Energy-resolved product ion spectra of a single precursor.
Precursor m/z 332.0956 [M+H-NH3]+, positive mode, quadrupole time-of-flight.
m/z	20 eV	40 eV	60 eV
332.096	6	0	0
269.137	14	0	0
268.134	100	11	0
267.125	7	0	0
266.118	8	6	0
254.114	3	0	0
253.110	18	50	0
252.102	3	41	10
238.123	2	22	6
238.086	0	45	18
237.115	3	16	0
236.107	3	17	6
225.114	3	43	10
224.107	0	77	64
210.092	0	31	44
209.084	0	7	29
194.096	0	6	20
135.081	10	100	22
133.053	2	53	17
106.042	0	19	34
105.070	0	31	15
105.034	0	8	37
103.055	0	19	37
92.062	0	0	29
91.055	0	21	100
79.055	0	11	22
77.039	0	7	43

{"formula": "C17H20N2O4S", "smiles": "COc1c(C)cc(C)cc1S(=O)(=O)Nc1cccc(C)c1C(N)=O"}
